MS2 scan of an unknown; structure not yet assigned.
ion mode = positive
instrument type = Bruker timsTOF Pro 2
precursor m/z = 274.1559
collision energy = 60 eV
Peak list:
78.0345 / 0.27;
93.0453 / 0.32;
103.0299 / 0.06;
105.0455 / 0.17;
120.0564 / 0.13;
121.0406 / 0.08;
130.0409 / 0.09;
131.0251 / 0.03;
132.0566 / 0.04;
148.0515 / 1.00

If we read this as [M+H]+, the neutral should be 274.1559 - 1.0073 = 273.1486 Da.
Candidates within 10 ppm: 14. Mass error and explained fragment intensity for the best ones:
C8H19N9S +0.8 ppm, 40%
C15H19N3O2 +3.3 ppm, 100%
C10H20ClN7 +6.4 ppm, 27%
C8H16FN9O +8.9 ppm, 44%
C10H17F2N7 -10.0 ppm, 40%
Highest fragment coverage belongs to C15H19N3O2, which deviates by +3.3 ppm and has RDBE 8.
Reading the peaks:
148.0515 C7H6N3O+, loss of C8H14O
132.0566 C7H6N3+, loss of C8H14O2
131.0251 C7H3N2O+, loss of C8H17NO
130.0409 C7H4N3+, loss of C8H16O2
120.0564 C6H6N3+, loss of C9H14O2
Each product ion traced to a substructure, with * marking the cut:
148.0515 *n1cnc2cnccc2c1=O
Note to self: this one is C(O)(CC1CCCC1)Cn1cnc2cnccc2c1=O, C15H19N3O2.
